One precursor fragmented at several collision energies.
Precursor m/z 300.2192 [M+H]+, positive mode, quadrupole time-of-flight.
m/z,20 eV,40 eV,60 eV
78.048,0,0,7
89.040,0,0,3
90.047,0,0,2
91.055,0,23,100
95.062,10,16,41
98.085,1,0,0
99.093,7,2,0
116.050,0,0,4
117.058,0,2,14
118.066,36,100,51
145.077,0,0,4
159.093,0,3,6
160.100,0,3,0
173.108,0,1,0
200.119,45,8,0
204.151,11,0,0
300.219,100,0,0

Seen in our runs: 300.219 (C17H26N5+) tops the low-energy scan, 91.055 (C7H7+) tops the high-energy scan.
Q: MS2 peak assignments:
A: 204.151 C12H18N3+; 200.119 C12H14N3+; 118.066 C8H8N+; 117.058 C8H7N+; 95.062 C5H7N2+; 91.055 C7H7+
Q: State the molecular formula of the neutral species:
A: C17H25N5
Q: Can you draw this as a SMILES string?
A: C(Nc1cccc(CN2CCN(C)CC2)c1)c1cnn(C)c1
